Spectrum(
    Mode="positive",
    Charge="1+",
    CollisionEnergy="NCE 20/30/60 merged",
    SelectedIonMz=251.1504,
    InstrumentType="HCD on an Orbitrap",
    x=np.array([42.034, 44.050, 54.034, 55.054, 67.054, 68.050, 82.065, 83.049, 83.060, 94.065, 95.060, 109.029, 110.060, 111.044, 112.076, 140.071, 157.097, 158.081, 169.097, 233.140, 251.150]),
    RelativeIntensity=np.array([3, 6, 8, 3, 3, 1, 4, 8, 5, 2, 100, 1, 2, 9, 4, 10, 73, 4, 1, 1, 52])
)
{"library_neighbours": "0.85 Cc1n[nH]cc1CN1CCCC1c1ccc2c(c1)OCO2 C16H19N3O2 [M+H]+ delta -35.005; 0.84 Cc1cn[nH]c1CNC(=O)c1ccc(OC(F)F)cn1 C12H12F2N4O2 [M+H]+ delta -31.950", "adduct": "[M+H]+", "formula": "C12H18N4O2", "fragments": "157.097 C7H13N2O2+; 140.071 C7H10NO2+; 111.044 C6H7O2+; 95.060 C5H7N2+; 83.060 C4H7N2+; 83.049 C5H7O+; 54.034 C3H4N+; 44.050 C2H6N+", "groups": "amide, secondary amine, pyrrolidine, imidazole", "smiles": "Cc1[nH]cnc1CNC(=O)C12CNCC1COC2"}
